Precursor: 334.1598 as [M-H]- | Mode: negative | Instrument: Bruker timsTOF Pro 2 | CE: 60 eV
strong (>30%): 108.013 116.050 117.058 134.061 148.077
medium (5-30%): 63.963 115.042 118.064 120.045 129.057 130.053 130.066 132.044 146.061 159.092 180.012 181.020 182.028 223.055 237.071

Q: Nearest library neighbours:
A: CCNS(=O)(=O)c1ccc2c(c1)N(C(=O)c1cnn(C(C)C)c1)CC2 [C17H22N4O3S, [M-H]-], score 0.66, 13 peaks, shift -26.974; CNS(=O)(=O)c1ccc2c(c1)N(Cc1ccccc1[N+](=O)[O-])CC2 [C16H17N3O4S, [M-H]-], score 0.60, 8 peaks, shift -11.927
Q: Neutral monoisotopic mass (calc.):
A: 335.1667
Q: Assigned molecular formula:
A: C17H25N3O2S
Q: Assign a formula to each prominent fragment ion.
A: 237.071 C11H13N2O2S-; 182.028 C8H8NO2S-; 181.020 C8H7NO2S-; 130.066 C9H8N-; 129.057 C9H7N-; 117.058 C8H7N-; 116.050 C8H6N-; 108.013 C2H6NO2S-
Q: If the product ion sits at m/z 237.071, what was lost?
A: C6H11N
Q: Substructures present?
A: aniline nitrogen; nitrile; sulfonamide; benzene ring
Q: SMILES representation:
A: C(C#N)CC(C)(C)CN1CCc2ccc(S(=O)(=O)NCC)cc21
